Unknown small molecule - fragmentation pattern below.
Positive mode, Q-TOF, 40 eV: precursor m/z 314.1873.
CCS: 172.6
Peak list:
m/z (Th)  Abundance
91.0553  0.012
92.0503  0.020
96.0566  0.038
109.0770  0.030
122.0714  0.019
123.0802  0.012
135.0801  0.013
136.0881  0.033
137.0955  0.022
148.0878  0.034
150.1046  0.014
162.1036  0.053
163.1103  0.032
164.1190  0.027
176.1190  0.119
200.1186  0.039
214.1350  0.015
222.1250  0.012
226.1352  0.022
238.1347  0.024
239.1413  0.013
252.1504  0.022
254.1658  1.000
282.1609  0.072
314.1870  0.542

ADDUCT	[M+H]+
FORMULA	C18H23N3O2
SMILES	COC(=O)C1CCc2nnc(CCCc3ccccc3)n2CC1
